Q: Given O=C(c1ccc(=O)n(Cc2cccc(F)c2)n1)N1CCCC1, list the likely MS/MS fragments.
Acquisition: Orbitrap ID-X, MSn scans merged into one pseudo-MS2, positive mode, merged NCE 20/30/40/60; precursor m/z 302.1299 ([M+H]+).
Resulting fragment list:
MAJOR, above 30% of base peak: m/z 83.0290; 109.0446; 302.1302
MODERATE, 5-30%: m/z 57.0134; 63.0228; 131.0014; 209.0157; 249.0670
MINOR, below 5%: m/z 57.0697; 59.0291; 89.0385; 149.0120; 192.0769
